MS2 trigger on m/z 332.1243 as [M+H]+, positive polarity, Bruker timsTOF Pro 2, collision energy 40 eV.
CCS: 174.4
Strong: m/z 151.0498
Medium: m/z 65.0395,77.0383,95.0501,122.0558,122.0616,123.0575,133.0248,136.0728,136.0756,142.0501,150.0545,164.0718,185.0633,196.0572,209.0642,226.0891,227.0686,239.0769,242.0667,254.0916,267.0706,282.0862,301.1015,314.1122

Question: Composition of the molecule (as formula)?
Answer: C16H17N3O5
Question: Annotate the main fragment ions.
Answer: 254.0916 C14H12N3O2+, 151.0498 C7H7N2O2+, 150.0545 C8H8NO2+, 136.0756 C8H10NO+, 95.0501 C6H7O+
Question: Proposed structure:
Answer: COCc1cc(NC(=O)c2c(C)c(C)n[nH]c2=O)cc(C(=O)O)c1
